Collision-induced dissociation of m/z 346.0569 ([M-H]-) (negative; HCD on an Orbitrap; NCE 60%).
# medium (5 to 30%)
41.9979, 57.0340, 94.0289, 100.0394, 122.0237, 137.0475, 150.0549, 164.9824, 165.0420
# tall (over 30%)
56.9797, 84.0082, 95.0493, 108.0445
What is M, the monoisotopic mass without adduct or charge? 347.0650
Formula, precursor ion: C17H16NO3S2-
For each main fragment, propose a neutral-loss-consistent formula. 164.9824 C8H5S2-; 108.0445 C6H6NO-; 95.0493 C6H7O-; 84.0082 C3H2NO2-; 41.9979 CNO-
m/z 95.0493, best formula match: C6H7O-
Seeing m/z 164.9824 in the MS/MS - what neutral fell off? C9H11NO3
Marker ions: 41.9979 = cyanate
Write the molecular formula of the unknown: C17H17NO3S2
Number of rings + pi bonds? 10
Substructures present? amide, alcohol, furan, thiophene
Give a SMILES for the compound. Cc1cc(C(=O)NCC(O)c2ccc(-c3cccs3)s2)c(C)o1
Molecule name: N-(2-{[2,2'-bithiophene]-5-yl}-2-hydroxyethyl)-2,5-dimethylfuran-3-carboxamide
